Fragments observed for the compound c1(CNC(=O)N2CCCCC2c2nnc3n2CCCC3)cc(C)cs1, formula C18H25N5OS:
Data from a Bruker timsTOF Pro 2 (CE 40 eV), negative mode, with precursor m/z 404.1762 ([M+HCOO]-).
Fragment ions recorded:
95.0601 29 C5H7N2-
97.0107 382 C5H5S-
122.0721 999 C6H8N3-
124.0231 55 C6H6NS-
152.0180 288 C7H6NOS-
339.1634 24
358.1706 316 C18H24N5OS-
359.1650 26
